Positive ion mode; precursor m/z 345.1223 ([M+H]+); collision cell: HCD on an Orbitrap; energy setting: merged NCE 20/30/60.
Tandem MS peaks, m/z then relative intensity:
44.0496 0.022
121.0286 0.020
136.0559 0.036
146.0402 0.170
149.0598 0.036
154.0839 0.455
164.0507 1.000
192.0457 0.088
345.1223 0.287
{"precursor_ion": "C16H17F4N2O2+", "formula": "C16H16F4N2O2", "groups": "amide; lactam; benzene ring; piperidine; trifluoromethyl; aryl fluoride", "smiles": "C(F)(F)(F)C1CCCN(C(=O)CC2C(=O)Nc3ccc(F)cc32)C1"}
